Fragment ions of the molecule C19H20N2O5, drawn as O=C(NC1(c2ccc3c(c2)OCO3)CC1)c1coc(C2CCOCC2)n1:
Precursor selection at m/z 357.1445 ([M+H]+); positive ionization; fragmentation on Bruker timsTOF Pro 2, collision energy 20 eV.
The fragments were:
[
161.0601 100.0%
357.1450 35.5%
131.0495 33.4%
179.0719 15.3%
180.0668 15.3%
197.0925 12.0%
103.0548 6.1%
339.1344 2.9%
]
